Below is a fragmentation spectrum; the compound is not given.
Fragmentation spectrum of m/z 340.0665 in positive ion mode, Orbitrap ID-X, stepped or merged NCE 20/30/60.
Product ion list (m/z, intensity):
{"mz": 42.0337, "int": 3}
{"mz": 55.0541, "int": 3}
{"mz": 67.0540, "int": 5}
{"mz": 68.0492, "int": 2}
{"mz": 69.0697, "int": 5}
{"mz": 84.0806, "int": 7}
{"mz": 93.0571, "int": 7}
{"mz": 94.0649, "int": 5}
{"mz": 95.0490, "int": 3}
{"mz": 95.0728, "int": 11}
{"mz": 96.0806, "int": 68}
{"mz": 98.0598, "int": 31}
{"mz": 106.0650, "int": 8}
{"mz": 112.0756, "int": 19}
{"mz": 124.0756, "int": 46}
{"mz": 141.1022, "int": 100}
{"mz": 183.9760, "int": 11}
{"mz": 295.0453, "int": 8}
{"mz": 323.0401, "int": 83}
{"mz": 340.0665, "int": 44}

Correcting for [M+H]+, the parent compound comes out at 340.0665 - 1.0073 = 339.0592 Da.
Elemental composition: C14H18BrN3O2, +2.9 ppm, RDBE 7.
Annotated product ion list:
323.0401 C14H16BrN2O2+, loss of ammonia (H3N)
183.9760 C7H7BrN+, loss of C7H12N2O2
141.1022 C7H13N2O+, loss of C7H6BrNO
124.0756 C7H10NO+, loss of C7H9BrN2O
112.0756 C6H10NO+, loss of C8H9BrN2O
106.0650 C7H8N+, loss of C7H11BrN2O2
98.0598 C5H8NO+, loss of C9H11BrN2O
96.0806 C6H10N+, loss of C8H9BrN2O2
95.0728 C6H9N+, loss of C8H10BrN2O2
Fragment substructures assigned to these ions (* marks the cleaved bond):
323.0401 *C(=O)C1CCN(CC(=O)Nc2ccc(Br)cc2)CC1
141.1022 *CN1CCC(C(N)=O)CC1
96.0806 *CN1CCC(*)CC1
95.0728 *CN1CCC(*)CC1
Candidate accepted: c1cc(Br)ccc1NC(=O)CN1CCC(C(N)=O)CC1, C14H18BrN3O2.
